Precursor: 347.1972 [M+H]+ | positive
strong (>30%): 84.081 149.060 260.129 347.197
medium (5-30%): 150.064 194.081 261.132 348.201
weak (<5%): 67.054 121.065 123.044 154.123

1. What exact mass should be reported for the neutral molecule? 346.1893
2. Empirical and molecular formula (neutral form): C19H26N2O4
3. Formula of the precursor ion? C19H27N2O4+
4. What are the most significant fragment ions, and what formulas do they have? 260.129 C15H18NO3+; 149.060 C9H9O2+; 84.081 C5H10N+
5. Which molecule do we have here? 2-(2,3-dihydro-1,4-benzodioxin-6-yl)-N-[(1R,2S)-2-(3-hydroxypyrrolidin-1-yl)cyclopentyl]acetamide
6. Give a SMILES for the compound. O=C(Cc1ccc2c(c1)OCCO2)NC1CCCC1N1CCC(O)C1
7. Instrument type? Bruker timsTOF Pro 2
8. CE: stepped 20/40/60 eV
9. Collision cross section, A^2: 187.7
